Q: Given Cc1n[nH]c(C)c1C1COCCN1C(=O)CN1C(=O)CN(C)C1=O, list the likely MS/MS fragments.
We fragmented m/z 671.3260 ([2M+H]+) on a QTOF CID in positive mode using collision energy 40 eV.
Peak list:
86.0591(0.029);97.0761(0.228);127.0506(0.102);139.0860(0.044);155.0454(0.250);198.0880(1.000)
Ion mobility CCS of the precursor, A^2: 248.6
